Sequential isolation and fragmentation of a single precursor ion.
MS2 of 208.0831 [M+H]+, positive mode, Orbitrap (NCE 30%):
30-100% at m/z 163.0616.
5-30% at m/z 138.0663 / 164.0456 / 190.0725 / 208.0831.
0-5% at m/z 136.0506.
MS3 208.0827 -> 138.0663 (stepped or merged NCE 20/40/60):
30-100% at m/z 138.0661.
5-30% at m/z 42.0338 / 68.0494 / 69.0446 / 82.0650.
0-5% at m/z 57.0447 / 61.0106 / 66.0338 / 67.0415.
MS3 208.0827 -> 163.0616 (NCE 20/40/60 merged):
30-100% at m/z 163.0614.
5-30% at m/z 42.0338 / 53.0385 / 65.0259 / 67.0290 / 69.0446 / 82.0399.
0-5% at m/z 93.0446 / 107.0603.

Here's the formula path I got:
C8H10N5O2+ -(CH3NO)-> C7H7N4O+
FORMULA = C8H9N5O2
SMILES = Cc1nn(C)c(-n2cncn2)c1C(=O)O
